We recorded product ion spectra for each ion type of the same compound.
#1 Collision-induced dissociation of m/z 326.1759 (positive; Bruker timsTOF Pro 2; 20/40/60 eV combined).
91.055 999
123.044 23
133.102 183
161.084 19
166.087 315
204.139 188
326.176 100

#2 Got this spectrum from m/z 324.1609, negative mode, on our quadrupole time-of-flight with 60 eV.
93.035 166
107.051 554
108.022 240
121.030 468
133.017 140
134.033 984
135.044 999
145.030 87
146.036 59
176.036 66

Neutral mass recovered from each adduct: 325.1686 from 326.1759 as [M+H]+; 325.1682 from 324.1609 as [M-H]-.
1. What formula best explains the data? C20H23NO3
2. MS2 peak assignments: from the [M+H]+ precursor, 204.139 C13H18NO+, 166.087 C9H12NO2+, 133.102 C10H13+, 91.055 C7H7+
3. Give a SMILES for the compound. CCCC(C(=O)N1CCOc2ccc(O)cc2C1)c1ccccc1
4. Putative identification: 1-(7-hydroxy-2,3,4,5-tetrahydro-1,4-benzoxazepin-4-yl)-2-phenylpentan-1-one
